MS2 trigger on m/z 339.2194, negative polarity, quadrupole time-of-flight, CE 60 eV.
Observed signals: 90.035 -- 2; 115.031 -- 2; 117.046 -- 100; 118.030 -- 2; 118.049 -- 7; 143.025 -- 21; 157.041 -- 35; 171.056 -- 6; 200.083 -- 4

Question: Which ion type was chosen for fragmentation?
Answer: [M-H]-
Question: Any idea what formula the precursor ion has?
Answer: C20H27N4O-
Question: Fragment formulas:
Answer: 157.041 C9H5N2O-; 143.025 C8H3N2O-; 117.046 C7H5N2-
Question: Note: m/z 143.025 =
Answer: C8H3N2O-
Question: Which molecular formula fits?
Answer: C20H28N4O
Question: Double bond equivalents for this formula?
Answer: 9
Question: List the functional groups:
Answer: amide, tertiary amine, nitrile, benzene ring, piperazine
Question: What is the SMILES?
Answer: N#Cc1ccc(NC(=O)CCN2CCN(C3CCCCC3)CC2)cc1
